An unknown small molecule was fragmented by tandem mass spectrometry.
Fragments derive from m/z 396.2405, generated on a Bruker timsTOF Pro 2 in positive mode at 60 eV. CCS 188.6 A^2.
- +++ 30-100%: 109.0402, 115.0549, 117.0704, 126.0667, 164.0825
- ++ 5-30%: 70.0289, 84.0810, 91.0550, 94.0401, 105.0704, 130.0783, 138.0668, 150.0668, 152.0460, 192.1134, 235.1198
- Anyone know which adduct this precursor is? [M+H]+
- Give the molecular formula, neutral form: C22H29N5O2
- Which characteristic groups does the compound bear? methoxy; aniline nitrogen; urea; benzene ring; piperidine; pyrimidine
- Proposed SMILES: C1CC1(CNC(=O)N1CCC(Nc2nccc(OC)n2)CC1)c1ccccc1C
